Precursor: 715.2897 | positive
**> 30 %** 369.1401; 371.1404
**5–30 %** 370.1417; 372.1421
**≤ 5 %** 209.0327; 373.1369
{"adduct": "[2M+Na]+", "neutral_mass": "346.1504", "formula": "C16H21F3N2O3", "instrument": "Bruker timsTOF Pro 2", "collision_energy": "20/40/60 eV combined", "ccs": "264.6"}
